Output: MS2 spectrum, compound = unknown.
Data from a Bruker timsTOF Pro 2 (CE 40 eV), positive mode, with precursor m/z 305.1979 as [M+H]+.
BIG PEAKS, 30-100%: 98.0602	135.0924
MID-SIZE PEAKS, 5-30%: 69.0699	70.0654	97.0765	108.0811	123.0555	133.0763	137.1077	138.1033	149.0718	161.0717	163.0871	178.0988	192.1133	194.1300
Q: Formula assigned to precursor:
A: C16H25N4O2+
Q: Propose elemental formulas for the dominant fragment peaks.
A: 161.0717 C9H9N2O+, 135.0924 C8H11N2+, 98.0602 C5H8NO+
Q: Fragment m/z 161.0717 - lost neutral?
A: C7H16N2O
Q: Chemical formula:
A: C16H24N4O2
Q: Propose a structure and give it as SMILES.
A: CC(C)=CCNC(=O)C1CC(=O)N(C)C1c1cnn(C)c1C
Q: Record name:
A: (2S,3S)-2-(1,5-dimethyl-1H-pyrazol-4-yl)-1-methyl-N-(3-methylbut-2-en-1-yl)-5-oxopyrrolidine-3-carboxamide
